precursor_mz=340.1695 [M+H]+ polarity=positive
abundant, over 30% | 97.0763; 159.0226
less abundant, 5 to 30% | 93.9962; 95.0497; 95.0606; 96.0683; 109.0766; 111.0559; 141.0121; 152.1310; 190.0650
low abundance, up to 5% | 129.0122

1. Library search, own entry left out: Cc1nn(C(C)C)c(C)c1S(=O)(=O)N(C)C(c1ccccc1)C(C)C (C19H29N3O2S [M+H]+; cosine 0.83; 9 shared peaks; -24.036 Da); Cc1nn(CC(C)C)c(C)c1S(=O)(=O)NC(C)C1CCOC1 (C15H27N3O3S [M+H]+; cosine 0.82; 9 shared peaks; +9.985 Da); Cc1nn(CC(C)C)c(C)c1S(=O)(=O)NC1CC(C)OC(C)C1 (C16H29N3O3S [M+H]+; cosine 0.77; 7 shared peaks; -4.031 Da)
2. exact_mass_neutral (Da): 339.1617
3. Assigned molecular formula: C16H25N3O3S
4. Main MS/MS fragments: 159.0226 C5H7N2O2S+, 97.0763 C5H9N2+, 96.0683 C5H8N2+, 95.0606 C5H7N2+, 95.0497 C6H7O+
5. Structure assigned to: N-[1-(furan-2-yl)ethyl]-N,3,5-trimethyl-1-(2-methylpropyl)-1H-pyrazole-4-sulfonamide
6. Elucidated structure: Cc1nn(CC(C)C)c(C)c1S(=O)(=O)N(C)C(C)c1ccco1
7. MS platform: Bruker timsTOF Pro 2
8. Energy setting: 60 eV
9. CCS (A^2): 176.6
